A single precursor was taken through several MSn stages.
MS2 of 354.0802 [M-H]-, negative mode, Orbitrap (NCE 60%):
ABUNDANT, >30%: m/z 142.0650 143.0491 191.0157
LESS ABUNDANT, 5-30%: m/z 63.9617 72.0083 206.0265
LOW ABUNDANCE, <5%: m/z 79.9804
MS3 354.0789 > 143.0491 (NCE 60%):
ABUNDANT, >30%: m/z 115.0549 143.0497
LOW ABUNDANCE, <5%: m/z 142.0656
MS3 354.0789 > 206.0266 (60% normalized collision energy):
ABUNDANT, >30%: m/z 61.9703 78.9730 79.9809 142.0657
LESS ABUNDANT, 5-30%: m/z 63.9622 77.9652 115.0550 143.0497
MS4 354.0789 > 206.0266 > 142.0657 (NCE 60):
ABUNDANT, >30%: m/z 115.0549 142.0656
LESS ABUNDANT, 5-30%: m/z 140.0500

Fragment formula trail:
C19H16NO4S- -(C9H8O2)-> C10H8NO2S-
- Best-fit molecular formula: C19H17NO4S
- What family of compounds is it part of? Organic acids and derivatives > Carboxylic acids and derivatives > Amino acids, peptides, and analogues
- Structural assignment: c1cccc(CC(NS(=O)(=O)c2ccc3ccccc3c2)C(=O)O)c1
